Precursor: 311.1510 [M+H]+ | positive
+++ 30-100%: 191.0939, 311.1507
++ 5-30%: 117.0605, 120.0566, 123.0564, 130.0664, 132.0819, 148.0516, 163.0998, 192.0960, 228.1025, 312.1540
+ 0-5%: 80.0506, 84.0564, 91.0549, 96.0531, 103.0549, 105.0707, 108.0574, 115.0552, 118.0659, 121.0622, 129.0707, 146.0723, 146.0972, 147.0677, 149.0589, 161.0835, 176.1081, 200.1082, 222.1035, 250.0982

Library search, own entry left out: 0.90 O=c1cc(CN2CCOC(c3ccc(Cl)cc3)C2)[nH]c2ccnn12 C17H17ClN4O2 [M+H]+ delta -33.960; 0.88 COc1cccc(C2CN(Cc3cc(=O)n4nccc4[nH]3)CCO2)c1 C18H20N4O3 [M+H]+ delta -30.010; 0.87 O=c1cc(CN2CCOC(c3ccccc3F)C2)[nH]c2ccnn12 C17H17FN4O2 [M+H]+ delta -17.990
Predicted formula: C17H18N4O2
Are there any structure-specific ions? 91.0549 = benzyl/tropylium
Which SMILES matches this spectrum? c1cnn2c(=O)cc(CN3CCOC(c4ccccc4)C3)[nH]c12
Can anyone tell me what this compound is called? 5-[(2-phenylmorpholin-4-yl)methyl]-4H,7H-pyrazolo[1,5-a]pyrimidin-7-one
Instrument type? Bruker timsTOF Pro 2
Collision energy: stepped 20/40/60 eV
Collision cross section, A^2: 176.7
